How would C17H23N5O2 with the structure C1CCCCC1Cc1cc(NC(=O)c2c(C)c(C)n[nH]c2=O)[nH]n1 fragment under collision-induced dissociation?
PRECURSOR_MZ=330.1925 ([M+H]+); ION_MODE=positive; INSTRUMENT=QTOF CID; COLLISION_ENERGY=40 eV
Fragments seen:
strong (>30%): 151.051 [C7H7N2O2+] 180.150 [C10H18N3+] 312.183 [C17H22N5O+]
medium (5-30%): 95.050 216.089 [C10H10N5O+] 229.097 230.103 [C11H12N5O+]
weak (<5%): 77.040 84.057 [C3H6N3+] 123.056 [C6H7N2O+] 169.061 330.194 [C17H24N5O2+]
Ion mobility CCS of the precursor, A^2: 186.7
